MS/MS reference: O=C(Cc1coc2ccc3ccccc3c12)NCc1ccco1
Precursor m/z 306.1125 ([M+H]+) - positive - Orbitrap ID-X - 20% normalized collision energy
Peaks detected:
81.033:999[C5H5O+] 238.086:530[C15H12NO2+] 209.060:192[C14H9O2+] 181.065:168[C13H9O+] 221.060:109[C15H9O2+] 210.092:54[C14H12NO+] 195.080:36 98.060:25[C5H8NO+] 247.076:20
